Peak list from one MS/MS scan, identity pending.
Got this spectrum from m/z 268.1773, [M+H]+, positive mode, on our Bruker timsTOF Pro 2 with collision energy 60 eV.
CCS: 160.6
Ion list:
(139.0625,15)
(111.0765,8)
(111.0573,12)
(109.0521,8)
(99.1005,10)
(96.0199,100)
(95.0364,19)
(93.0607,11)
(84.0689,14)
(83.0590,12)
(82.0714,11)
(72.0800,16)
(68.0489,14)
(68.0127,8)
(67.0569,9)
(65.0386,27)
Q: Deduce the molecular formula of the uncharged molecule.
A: C12H21N5O2
Q: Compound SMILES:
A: CN(C)CCN(CC1CCCO1)C(=O)c1c[nH]nn1
Q: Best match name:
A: N-[2-(dimethylamino)ethyl]-N-[(oxolan-2-yl)methyl]-1H-1,2,3-triazole-4-carboxamide
